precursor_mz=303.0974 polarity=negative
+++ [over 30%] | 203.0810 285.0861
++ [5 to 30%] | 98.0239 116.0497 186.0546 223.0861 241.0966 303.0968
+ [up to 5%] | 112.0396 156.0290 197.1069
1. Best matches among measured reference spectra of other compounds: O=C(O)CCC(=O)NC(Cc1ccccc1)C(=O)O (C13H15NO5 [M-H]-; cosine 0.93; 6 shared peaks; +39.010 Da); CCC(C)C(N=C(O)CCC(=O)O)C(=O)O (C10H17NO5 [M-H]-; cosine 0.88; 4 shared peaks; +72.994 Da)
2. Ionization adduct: [M-H]-
3. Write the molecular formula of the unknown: C15H16N2O5
4. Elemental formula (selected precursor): C15H15N2O5-
5. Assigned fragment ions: 285.0861 C15H13N2O4-, 241.0966 C14H13N2O2-, 203.0810 C11H11N2O2-, 186.0546 C11H8NO2-, 98.0239 C4H4NO2-
6. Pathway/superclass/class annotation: Amino acids and Peptides > Small peptides > Dipeptides
7. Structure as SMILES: O=C(O)CCC(=O)NC(Cc1c[nH]c2ccccc12)C(=O)O
8. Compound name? N-(3-carboxypropanoyl)tryptophan
9. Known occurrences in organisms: Glycine max
10. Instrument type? Orbitrap ID-X
11. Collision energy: NCE 15%
